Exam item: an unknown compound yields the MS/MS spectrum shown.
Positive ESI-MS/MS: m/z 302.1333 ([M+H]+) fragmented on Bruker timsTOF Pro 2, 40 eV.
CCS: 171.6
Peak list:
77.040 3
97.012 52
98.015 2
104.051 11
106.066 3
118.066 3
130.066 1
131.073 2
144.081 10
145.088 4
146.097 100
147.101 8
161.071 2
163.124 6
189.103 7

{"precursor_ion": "C16H20N3OS+", "fragments": "146.097 C10H12N+, 104.051 C7H6N+, 97.012 C5H5S+", "diagnostic_ions": "77.040 = phenyl", "formula": "C16H19N3OS", "smiles": "O=C(NCc1cccs1)NC1CCN(c2ccccc2)C1", "name": "1-(1-phenylpyrrolidin-3-yl)-3-[(thiophen-2-yl)methyl]urea"}
